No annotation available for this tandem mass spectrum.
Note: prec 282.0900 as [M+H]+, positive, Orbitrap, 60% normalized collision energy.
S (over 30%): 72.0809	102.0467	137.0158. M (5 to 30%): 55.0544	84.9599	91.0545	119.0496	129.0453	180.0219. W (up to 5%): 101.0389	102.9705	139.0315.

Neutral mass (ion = [M+H]+): 282.0900 - 1.0073 = 281.0827 Da.
Mass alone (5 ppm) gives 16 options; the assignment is C14H16ClNO3, error +3.0 ppm, RDBE 7.
Interpreting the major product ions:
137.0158 C8H6Cl+, loss of C6H11NO3
102.0467 C8H6+, loss of C6H11ClNO3
91.0545 C7H7+, loss of C7H10ClNO3; benzyl/tropylium
72.0809 C4H10N+, loss of C10H7ClO3; valine immonium
55.0544 C4H7+, loss of C10H10ClNO3
Bond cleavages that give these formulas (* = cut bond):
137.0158 *C1Cc2ccc(Cl)cc21
102.0467 *c1ccc2c(c1)C(*)C2
72.0809 *NC(*)C(C)C
55.0544 *C(*)C(C)C
All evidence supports C14H16ClNO3 with the connectivity CC(C)C(NC(=O)C1Cc2ccc(Cl)cc21)C(=O)O.
